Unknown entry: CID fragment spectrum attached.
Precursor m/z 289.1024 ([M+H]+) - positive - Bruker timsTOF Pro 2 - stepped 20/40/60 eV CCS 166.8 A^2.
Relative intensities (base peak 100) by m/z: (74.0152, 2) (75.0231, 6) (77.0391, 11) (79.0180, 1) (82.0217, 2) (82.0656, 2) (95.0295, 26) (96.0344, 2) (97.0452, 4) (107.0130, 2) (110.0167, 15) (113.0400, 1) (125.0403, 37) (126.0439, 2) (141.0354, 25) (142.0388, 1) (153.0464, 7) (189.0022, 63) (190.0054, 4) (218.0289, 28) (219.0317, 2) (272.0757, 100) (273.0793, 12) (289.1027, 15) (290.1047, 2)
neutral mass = 288.0944
fragments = 272.0757 C12H15FNO3S+; 218.0289 C8H9FNO3S+; 189.0022 C7H6FO3S+; 125.0403 C7H6FO+; 95.0295 C6H4F+
formula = C12H17FN2O3S
rdbe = 5
groups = methoxy, primary amine, sulfonamide, benzene ring, piperidine, aryl fluoride
smiles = COc1ccc(S(=O)(=O)N2CCCC(N)C2)cc1F
